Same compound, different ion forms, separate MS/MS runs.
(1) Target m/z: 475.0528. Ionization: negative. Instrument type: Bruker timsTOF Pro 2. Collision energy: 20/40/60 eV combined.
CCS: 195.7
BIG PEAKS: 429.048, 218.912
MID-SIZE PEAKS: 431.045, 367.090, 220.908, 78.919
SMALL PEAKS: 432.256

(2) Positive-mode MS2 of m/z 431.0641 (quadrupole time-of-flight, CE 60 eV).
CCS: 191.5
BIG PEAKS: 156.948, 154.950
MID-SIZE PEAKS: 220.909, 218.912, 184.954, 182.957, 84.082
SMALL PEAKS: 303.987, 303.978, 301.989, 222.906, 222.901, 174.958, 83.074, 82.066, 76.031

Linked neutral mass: 430.0546 from 475.0528 as [M+HCOO]-, 430.0568 from 431.0641 as [M+H]+
{"formula": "C17H23BrN2O4S", "fragments": "from the [M+H]+ precursor, 218.912 C6H4BrO2S+, 154.950 C6H4Br+, 84.082 C5H10N+", "smiles": "O=C(NCC1CCCO1)C1CCCCN1S(=O)(=O)c1ccc(Br)cc1"}
